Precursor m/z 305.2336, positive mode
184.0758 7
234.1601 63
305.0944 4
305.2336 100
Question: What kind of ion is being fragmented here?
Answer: [M+H]+
Question: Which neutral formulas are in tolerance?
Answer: C17H28N4O (0.0 ppm), C17H36S2 (+1.6 ppm), C14H29FN4O2 (-3.7 ppm), C16H32O5 (+4.4 ppm)
Question: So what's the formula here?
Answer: C17H28N4O
Question: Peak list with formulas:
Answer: 234.1601 C13H20N3O+
Question: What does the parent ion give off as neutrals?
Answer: C4H9N (pyrrolidine) to 234.1601
Question: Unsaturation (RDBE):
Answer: 6
Question: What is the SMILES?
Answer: CCn1nccc1C(=O)N1CCCCC1CCN1CCCC1
Question: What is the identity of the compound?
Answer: 1-(1-ETHYL-1H-PYRAZOLE-5-CARBONYL)-2-[2-(PYRROLIDIN-1-YL)ETHYL]PIPERIDINE
Question: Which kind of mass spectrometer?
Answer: Orbitrap ID-X
Question: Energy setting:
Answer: 20% (normalized)
